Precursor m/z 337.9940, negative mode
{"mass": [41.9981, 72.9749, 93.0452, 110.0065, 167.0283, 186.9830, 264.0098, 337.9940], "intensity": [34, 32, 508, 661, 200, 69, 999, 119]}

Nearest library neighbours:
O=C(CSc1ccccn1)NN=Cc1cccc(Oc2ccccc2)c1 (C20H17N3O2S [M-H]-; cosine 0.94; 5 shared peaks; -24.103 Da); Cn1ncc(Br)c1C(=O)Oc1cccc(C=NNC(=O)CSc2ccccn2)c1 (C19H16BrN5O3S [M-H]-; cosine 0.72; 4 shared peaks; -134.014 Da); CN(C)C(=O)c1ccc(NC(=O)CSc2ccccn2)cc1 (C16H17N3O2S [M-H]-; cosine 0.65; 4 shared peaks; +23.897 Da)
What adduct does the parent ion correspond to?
[M-H]-
Assigned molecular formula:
C14H11Cl2N3OS
Annotate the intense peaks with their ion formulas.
186.9830 C7H5Cl2N2-, 167.0283 C7H7N2OS-, 110.0065 C5H4NS-, 72.9749 C2HOS-, 41.9981 CNO-
Notable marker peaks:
41.9981 = cyanate
Calculate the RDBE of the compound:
10
What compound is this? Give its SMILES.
O=C(CSc1ccccn1)NN=Cc1ccc(Cl)c(Cl)c1
MS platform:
Orbitrap ID-X
CE:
stepped or merged NCE 20/30/60
